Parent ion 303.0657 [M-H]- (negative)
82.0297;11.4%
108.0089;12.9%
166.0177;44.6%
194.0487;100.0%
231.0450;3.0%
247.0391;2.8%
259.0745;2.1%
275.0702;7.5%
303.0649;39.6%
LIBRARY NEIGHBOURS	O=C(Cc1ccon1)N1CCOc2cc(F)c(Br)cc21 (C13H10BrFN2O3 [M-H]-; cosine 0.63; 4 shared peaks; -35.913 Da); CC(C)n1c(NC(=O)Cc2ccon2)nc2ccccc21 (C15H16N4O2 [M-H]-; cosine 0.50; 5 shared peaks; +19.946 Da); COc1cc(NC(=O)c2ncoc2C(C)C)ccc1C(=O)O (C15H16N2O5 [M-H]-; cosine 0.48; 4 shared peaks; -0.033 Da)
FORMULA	C14H13ClN4O2
PRECURSOR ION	C14H12ClN4O2-
FRAGMENTS	275.0702 C13H12ClN4O-, 194.0487 C9H9ClN3-, 166.0177 C7H5ClN3-, 108.0089 C5H2NO2-, 82.0297 C4H4NO-
GROUPS	amide, benzene ring, imidazole, aryl chloride
SMILES	CCn1c(NC(=O)Cc2ccon2)nc2cc(Cl)ccc21
INSTRUMENT	Bruker timsTOF Pro 2
COLLISION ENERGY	20 eV
CCS	170.7
